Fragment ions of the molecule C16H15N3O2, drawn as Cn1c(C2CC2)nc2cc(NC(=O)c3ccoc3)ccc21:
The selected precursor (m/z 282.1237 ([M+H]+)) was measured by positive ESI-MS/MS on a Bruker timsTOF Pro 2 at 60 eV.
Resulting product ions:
tall (>30%)	95.0136 [C5H3O2+], 145.0755 [C9H9N2+], 172.0878 [C10H10N3+]
medium (5-30%)	105.0455, 118.0658, 119.0610, 146.0729 [C8H8N3+], 147.0699, 148.0636, 160.0964, 171.0821, 172.0507 [C9H6N3O+], 174.0682 [C9H8N3O+], 187.1111, 198.0672 [C11H8N3O+], 214.0980 [C12H12N3O+]
short (<5%)	210.1032 [C13H12N3+]
